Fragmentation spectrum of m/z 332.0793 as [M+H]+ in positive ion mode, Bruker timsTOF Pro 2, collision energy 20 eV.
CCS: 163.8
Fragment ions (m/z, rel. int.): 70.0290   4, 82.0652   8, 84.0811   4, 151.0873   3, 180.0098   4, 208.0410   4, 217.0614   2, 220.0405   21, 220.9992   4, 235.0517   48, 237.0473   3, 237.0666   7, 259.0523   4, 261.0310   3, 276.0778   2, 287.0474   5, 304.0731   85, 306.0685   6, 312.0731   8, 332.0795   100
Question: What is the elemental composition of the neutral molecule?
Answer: C12H12F3N5OS
Question: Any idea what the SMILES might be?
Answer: C1C(c2nc(C(F)(F)F)cs2)CCCN1C(=O)c1c[nH]nn1
Question: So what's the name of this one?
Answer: 1-(1H-1,2,3-triazole-4-carbonyl)-3-[4-(trifluoromethyl)-1,3-thiazol-2-yl]piperidine
